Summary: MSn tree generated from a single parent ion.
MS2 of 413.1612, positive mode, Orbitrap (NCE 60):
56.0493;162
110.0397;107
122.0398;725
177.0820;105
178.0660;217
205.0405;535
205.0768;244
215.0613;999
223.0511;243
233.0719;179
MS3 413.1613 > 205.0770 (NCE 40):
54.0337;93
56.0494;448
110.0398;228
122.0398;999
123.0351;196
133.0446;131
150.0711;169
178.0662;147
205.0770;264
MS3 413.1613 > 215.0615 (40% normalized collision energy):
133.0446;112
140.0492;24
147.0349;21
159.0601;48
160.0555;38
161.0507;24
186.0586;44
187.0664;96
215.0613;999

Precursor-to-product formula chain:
C21H22FN4O4+ -(C10H12N2O3)-> C11H10FN2O+
C21H22FN4O4+ -(C9H14N2O3)-> C12H8FN2O+
Q: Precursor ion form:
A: [M+H]+
Q: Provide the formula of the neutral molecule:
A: C21H21FN4O4
Q: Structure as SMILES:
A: CCOc1cn(-c2ccc(F)cc2)nc1C(=O)N1CCN(C(=O)c2ccco2)CC1
